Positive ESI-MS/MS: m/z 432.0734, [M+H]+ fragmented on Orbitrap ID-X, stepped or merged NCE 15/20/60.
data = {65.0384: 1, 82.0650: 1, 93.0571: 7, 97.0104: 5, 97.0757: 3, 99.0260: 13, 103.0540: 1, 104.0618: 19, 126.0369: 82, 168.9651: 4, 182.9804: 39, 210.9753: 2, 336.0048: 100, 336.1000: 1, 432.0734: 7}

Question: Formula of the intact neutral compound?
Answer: C20H22BrN3OS
Question: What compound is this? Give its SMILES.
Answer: Cc1cc(C)n(C(CNC(=O)CCc2ccccc2Br)c2cccs2)n1
